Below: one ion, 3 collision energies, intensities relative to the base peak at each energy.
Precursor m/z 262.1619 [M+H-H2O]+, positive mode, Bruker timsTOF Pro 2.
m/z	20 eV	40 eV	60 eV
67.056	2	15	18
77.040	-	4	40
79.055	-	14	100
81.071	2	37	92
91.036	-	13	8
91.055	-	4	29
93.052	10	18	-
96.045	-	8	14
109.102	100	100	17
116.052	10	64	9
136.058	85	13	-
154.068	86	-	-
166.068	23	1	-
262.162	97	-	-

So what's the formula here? C13H23F2NO3
Any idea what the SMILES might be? C(F)(F)(C(=O)NCC1(O)CCCCCC1)C(C)(C)O
Give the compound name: 2,2-difluoro-3-hydroxy-N-[(1-hydroxycycloheptyl)methyl]-3-methylbutanamide
